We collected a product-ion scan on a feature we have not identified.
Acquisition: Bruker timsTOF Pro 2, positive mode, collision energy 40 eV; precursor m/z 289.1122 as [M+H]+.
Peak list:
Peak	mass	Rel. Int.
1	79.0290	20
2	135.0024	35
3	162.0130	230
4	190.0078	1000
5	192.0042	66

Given [M+H]+, one obtains M = 289.1122 - 1.0073 = 288.1049 Da.
Formula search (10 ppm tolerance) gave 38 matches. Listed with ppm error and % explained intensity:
C14H16N4OS +1.5 ppm, 95%
C13H18ClFN2O2 +2.9 ppm, 95%
C11H14F2N4O3 +5.3 ppm, 95%
C16H17ClN2O +6.9 ppm, 95%
C14H16N4OS and C11H14F2N4O3 tie on the fragments. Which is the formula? C14H16N4OS (+1.5 ppm, RDBE 9).
Annotated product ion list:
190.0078 C8H4N3OS+, loss of C6H13N
162.0130 C7H4N3S+, loss of C7H13NO
135.0024 C6H3N2S+, loss of C8H14N2O
Matched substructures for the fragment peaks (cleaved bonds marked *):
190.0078 *C(=O)c1csc(-c2cnccn2)n1
162.0130 *c1csc(-c2cnccn2)n1
Top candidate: 2-[4-(2,5-dimethylpyrrolidine-1-carbonyl)-1,3-thiazol-2-yl]pyrazine, C14H16N4OS, SMILES CC1CCC(C)N1C(=O)c1csc(-c2cnccn2)n1
Other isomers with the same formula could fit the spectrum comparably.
